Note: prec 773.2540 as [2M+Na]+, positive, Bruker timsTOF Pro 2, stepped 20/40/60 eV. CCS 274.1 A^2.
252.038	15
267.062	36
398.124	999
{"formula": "C20H17N5O3"}
